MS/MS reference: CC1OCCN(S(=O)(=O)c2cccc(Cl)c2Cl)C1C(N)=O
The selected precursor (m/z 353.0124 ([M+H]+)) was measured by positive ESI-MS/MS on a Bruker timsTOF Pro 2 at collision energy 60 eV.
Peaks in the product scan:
Intense, above 30% of base peak: 98.060 [C5H8NO+]. Moderate, 5-30%: 100.076 [C5H10NO+]	108.984 [C6H2Cl+]	144.962	172.968. Faint, below 5%: 82.065 [C5H8N+].
Ion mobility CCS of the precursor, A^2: 166.5
